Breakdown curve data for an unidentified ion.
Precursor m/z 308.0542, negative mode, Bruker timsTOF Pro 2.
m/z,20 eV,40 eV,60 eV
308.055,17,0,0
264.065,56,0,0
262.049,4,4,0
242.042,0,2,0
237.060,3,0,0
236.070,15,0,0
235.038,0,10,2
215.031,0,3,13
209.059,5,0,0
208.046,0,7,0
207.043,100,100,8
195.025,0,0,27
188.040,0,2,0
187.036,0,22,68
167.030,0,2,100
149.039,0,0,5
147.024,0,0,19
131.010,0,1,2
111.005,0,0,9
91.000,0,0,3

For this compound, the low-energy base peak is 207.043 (C12H6F3-) and the high-energy base peak is 167.030 (C12H4F-).
State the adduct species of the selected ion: [M-H]-. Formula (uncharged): C15H10F3NO3. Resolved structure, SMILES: O=C(O)CNC(=O)c1ccc(-c2cc(F)c(F)c(F)c2)cc1.
